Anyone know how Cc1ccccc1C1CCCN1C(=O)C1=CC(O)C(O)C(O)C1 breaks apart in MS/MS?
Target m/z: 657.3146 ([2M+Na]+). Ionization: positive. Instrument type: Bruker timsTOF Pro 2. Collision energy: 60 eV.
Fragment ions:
dominant, over 30%: 161.0963, 340.1504 [C18H23NNaO4+]
intermediate, 5 to 30%: 131.0848 [C10H11+]
minor, up to 5%: 162.1043
